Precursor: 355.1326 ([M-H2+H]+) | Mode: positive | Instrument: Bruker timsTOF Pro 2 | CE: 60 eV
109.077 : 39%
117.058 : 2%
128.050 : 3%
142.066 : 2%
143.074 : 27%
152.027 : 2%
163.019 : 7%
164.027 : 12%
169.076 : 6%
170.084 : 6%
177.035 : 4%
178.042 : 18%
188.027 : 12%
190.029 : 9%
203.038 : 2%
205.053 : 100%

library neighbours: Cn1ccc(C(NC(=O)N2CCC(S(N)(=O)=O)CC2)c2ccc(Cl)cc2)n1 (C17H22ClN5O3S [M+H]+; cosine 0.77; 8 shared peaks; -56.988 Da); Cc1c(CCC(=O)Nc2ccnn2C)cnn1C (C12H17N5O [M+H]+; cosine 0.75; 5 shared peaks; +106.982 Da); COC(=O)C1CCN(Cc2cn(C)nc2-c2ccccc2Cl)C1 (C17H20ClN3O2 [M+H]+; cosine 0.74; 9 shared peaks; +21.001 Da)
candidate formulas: C15H30FO2PS2 (+0.2 ppm), C19H21ClN4O (+1.6 ppm), C13H22F6O4 (-3.5 ppm), C16H31Cl2O2P (-8.1 ppm); 79 CHNOPSFCl formulas within 10 ppm
formula: C19H21ClN4O
smiles: Cc1n[nH]c(C)c1CCC(=O)N1CCn2c(cc3cc(Cl)ccc32)C1
